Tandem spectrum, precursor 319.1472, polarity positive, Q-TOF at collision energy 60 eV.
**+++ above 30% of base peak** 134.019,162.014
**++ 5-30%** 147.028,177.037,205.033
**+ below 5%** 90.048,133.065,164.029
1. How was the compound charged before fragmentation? [M+H]+
2. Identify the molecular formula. C17H22N2O2S
3. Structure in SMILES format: COc1ccc2sc(C(=O)N(C)C3CCNCC3)c(C)c2c1
